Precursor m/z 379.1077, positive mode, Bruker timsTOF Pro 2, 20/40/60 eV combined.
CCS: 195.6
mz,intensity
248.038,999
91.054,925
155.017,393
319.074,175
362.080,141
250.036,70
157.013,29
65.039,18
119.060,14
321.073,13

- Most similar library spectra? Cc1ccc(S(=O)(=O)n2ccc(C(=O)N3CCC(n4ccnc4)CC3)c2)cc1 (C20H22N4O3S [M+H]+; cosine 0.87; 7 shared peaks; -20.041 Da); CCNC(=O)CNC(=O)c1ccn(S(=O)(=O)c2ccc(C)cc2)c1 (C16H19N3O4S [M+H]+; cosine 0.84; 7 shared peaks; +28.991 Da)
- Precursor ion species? [M+H]+
- Formulas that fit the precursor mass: C16H18N4O5S (+1.7 ppm), C14H20FN2O7P (+3.2 ppm), C16H21ClF2N2O2S (+6.3 ppm), C11H16ClFN8O4 (+9.8 ppm); 154 CHNOPSFCl formulas within 10 ppm
- Chemical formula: C16H18N4O5S
- Formula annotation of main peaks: 248.038 C12H10NO3S+; 155.017 C7H7O2S+; 91.054 C7H7+
- Identify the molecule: N-[3-(carbamoylamino)-3-oxopropyl]-1-(4-methylbenzenesulfonyl)-1H-pyrrole-3-carboxamide
- Deduced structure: Cc1ccc(S(=O)(=O)n2ccc(C(=O)NCCC(=O)NC(N)=O)c2)cc1
